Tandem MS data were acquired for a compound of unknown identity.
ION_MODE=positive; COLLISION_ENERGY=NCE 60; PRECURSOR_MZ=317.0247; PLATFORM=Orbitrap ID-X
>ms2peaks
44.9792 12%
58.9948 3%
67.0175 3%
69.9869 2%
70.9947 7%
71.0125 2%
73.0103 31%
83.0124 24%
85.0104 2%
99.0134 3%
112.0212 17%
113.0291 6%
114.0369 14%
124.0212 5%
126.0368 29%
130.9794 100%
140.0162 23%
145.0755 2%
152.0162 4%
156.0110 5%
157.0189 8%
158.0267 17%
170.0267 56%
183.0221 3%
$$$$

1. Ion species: [M+H]+
2. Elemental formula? C11H12N2O5S2
3. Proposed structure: Cc1nc(CCNS(=O)(=O)c2ccoc2)sc1C(=O)O
